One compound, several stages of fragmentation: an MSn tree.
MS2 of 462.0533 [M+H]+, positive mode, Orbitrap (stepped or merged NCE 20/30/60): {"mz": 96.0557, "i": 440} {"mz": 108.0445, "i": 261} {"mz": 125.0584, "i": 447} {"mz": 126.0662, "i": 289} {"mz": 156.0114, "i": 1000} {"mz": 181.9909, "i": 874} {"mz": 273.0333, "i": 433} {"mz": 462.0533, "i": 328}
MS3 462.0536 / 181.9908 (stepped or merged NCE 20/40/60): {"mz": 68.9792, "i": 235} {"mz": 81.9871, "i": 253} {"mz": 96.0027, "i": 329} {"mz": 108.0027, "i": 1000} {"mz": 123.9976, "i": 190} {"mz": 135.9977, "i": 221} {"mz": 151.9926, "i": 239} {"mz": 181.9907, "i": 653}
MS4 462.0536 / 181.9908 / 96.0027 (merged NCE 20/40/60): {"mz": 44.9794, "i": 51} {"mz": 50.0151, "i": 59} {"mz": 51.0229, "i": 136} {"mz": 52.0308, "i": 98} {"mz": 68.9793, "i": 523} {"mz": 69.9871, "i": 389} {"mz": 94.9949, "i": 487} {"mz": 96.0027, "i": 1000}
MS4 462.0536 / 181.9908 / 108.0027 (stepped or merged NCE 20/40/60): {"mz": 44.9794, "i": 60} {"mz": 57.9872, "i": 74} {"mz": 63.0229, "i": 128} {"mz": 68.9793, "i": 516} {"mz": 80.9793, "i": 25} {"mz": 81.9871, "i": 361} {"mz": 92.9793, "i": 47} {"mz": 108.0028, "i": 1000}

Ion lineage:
C18H16N5O6S2+, minus C11H12N4O3S gives C7H4NO3S+, minus C2NO3 gives C5H4S+
C18H16N5O6S2+, minus C11H12N4O3S gives C7H4NO3S+, minus CNO3 gives C6H4S+
formula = C18H15N5O6S2
class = Benzenesulfonamides
name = Necrosulfonamide
smiles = COc1nccnc1NS(=O)(=O)c1ccc(NC(=O)C=Cc2ccc([N+](=O)[O-])s2)cc1
